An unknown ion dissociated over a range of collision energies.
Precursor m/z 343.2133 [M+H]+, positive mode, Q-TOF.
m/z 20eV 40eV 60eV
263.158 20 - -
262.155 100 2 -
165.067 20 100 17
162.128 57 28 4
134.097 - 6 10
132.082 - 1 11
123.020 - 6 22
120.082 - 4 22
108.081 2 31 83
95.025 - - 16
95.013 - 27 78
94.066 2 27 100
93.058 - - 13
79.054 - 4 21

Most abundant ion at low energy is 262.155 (C14H20N3O2+); at high energy it is 94.066 (C6H8N+).
{"fragments": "262.155 C14H20N3O2+, 165.067 C8H9N2O2+, 162.128 C11H16N+, 132.082 C9H10N+, 123.020 C5H3N2O2+, 120.082 C8H10N+, 108.081 C7H10N+, 95.025 C4H3N2O+", "formula": "C19H26N4O2", "smiles": "C1(c2cccn2C)CCCCCN1C(=O)c1ccc(=O)n(CCC)n1"}
